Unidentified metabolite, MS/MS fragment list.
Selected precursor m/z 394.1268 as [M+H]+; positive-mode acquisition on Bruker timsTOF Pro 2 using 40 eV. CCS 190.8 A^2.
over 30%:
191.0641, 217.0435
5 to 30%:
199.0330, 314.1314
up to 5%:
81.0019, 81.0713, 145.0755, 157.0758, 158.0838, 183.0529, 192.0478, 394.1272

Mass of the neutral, [M+H]+ basis: 394.1268 - 1.0073 = 393.1195 Da
How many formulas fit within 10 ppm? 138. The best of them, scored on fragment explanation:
C15H16FN7O5 -0.4 ppm, 100%
C16H28NO4PS2 -0.5 ppm, 99%
C16H20N5O5P -1.7 ppm, 99%
C18H23N3O3S2 +3.7 ppm, 100%
Equally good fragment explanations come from C18H23N3O3S2 and C15H16FN7O5. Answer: C18H23N3O3S2, with +3.7 ppm error and RDBE 9.
Can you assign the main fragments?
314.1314 C17H20N3OS+, loss of CH4O2S
217.0435 C11H9N2OS+, loss of C7H15NO2S
199.0330 C11H7N2S+, loss of C7H17NO3S
191.0641 C10H11N2S+, loss of C8H13NO3S
81.0713 C6H9+, loss of C12H15N3O3S2
Hit: 1-(4-methanesulfonylcyclohexyl)-3-[2-(5-methylthiophen-3-yl)pyridin-3-yl]urea, C18H23N3O3S2, Cc1cc(-c2ncccc2NC(=O)NC2CCC(S(C)(=O)=O)CC2)cs1
